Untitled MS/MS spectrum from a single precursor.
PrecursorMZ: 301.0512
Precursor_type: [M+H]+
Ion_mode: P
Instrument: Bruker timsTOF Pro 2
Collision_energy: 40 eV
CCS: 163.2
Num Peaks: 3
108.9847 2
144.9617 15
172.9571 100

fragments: 172.9571 C7H3Cl2O+, 144.9617 C6H3Cl2+
formula: C13H14Cl2N2O2
name: (3S,4S)-1-(2,4-dichlorobenzoyl)-4-methylpyrrolidine-3-carboxamide
smiles: CC1CN(C(=O)c2ccc(Cl)cc2Cl)CC1C(N)=O
